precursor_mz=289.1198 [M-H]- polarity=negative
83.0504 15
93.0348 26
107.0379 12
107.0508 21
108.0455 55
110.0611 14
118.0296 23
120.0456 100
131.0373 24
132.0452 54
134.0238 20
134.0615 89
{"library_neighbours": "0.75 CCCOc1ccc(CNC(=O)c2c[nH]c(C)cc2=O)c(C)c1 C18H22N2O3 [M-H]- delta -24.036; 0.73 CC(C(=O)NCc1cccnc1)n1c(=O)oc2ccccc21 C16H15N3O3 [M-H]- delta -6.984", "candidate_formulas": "C15H18N2O4 (+1.4 ppm), C12H19FN2O5 (-2.5 ppm), C9H20F2N2O6 (-6.4 ppm); 28 CHNOPSFCl formulas within 10 ppm", "formula": "C15H18N2O4", "smiles": "C1CC1(C(=O)O)C(=O)N1CCN(c2cccc(O)c2)CC1", "name": "1-[4-(3-hydroxyphenyl)piperazine-1-carbonyl]cyclopropane-1-carboxylic acid", "instrument": "Bruker timsTOF Pro 2", "collision_energy": "60 eV", "ccs": "164.5"}
